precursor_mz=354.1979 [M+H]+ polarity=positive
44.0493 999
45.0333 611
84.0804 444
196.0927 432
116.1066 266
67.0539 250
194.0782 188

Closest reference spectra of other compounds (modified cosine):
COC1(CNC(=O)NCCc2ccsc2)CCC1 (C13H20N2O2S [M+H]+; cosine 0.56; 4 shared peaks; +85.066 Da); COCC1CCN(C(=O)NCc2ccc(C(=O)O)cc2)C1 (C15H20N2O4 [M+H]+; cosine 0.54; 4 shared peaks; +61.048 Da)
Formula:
C18H25F2N3O2
The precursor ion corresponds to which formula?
C18H26F2N3O2+
Fragment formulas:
84.0804 C5H10N+; 45.0333 C2H5O+; 44.0493 C2H6N+
Assigned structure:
COCC1CCN(C(=O)NC2CCN(C)C2c2ccc(F)c(F)c2)C1
Name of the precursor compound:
N-[2-(3,4-difluorophenyl)-1-methylpyrrolidin-3-yl]-3-(methoxymethyl)pyrrolidine-1-carboxamide
Instrument:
Orbitrap ID-X
Energy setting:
NCE 60%
